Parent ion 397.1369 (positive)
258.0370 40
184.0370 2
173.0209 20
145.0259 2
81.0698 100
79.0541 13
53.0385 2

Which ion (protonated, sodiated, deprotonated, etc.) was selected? [M+H]+. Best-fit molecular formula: C19H19F3N2O4. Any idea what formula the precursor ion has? C19H20F3N2O4+. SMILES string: c1(C(=O)NC2CCC(C(=O)OC)CC2)cc(-c2ccccc2C(F)(F)F)on1. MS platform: Orbitrap ID-X. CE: 60% (normalized).
